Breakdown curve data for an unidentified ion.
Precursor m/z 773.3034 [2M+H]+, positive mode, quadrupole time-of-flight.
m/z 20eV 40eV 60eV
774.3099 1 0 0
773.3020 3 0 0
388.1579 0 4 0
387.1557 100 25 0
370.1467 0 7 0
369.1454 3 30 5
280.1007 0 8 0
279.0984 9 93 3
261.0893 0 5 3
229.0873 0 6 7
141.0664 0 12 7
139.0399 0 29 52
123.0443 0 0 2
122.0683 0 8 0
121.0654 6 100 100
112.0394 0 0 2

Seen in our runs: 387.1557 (C20H23N2O6+) tops the low-energy scan, 121.0654 (C8H9O+) tops the high-energy scan.
FRAGMENTS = 387.1557 C20H23N2O6+; 369.1454 C20H21N2O5+; 279.0984 C13H15N2O5+; 141.0664 C6H9N2O2+; 139.0399 C7H7O3+; 121.0654 C8H9O+
FORMULA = C20H22N2O6
SMILES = COc1ccc(CN2CC(C(=O)NCc3cc(C(=O)O)c(C)o3)CC2=O)cc1
